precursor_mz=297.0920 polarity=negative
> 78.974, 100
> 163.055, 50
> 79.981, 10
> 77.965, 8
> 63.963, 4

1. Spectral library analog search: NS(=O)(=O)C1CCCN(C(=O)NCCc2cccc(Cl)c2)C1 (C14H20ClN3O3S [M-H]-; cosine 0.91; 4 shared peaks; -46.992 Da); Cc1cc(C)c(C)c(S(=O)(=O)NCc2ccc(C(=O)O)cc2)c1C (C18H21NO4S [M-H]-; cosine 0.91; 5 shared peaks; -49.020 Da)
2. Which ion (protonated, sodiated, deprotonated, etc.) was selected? [M-H]-
3. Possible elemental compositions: C13H16ClFN4O (-1.3 ppm), C13H18N2O4S (+1.8 ppm), C16H15ClN4 (+2.5 ppm), C14H19O5P (+7.6 ppm), C13H15FN2O5 (+9.3 ppm); 44 CHNOPSFCl formulas within 10 ppm
4. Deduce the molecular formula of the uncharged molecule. C13H18N2O4S
5. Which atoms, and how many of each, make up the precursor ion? C13H17N2O4S-
6. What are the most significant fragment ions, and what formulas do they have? 79.981 H2NO2S-, 78.974 HNO2S-, 77.965 NO2S-
7. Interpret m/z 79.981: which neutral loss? C13H15NO2
8. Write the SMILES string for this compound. CC1CCN(S(=O)(=O)NCc2ccc(C(=O)O)cc2)C1
9. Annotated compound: 4-({[(3-methylpyrrolidin-1-yl)sulfonyl]amino}methyl)benzoic acid
10. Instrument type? Bruker timsTOF Pro 2
11. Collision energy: 60 eV
12. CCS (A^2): 179.9
